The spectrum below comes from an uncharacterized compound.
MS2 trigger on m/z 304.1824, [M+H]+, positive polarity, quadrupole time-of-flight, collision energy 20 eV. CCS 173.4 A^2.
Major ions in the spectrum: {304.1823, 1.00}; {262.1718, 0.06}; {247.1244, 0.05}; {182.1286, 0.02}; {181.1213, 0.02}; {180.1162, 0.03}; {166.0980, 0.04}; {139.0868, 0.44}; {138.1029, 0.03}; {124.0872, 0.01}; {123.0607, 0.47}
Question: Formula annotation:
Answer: C17H22FN3O
Question: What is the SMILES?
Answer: c1cc(F)cc(CN2CCCC(c3nnc(C)o3)C2C)c1C
